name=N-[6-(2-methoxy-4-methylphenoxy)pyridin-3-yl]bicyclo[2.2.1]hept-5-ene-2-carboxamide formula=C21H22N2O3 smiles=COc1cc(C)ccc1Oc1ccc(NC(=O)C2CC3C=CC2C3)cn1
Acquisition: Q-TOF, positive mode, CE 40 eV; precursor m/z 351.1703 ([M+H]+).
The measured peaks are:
over 30% at m/z 285.1240.
5 to 30% at m/z 231.1134, 253.0972, 122.0731.
up to 5% at m/z 270.1002, 163.0508, 121.0649, 147.0553, 216.0899, 199.0864, 148.0758.
